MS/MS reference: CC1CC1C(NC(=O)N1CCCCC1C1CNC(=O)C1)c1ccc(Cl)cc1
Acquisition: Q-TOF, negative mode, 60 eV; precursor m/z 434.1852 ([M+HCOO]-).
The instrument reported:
82.032|11
111.000|30 [C6H4Cl-]
119.049|11 [C8H7O-]
138.094|14
165.102|71 [C9H13N2O-]
167.118|100 [C9H15N2O-]
205.028|10
220.053|24 [C12H11ClNO-]
Ion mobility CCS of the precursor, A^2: 204.7
